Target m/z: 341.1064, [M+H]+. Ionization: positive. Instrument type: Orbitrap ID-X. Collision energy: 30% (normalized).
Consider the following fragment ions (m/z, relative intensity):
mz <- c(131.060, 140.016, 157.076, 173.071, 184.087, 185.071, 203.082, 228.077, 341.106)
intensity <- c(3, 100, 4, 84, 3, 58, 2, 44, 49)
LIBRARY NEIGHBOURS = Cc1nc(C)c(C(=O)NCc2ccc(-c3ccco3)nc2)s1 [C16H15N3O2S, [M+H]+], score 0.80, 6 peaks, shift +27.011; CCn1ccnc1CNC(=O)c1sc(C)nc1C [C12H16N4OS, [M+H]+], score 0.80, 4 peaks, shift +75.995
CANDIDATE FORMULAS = C17H16N4O2S (-0.8 ppm), C17H22ClO3P (-1.1 ppm), C16H20O6S (+3.1 ppm), C10H13FN10OS (+3.7 ppm), C14H23ClFO4P (-4.5 ppm); 44 CHNOPSFCl formulas within 5 ppm
FORMULA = C17H16N4O2S
GROUPS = amide, pyridine, thiazole, pyrimidine
SMILES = Cc1nc(C)c(C(=O)N2CCc3nc4ccccn4c(=O)c3C2)s1
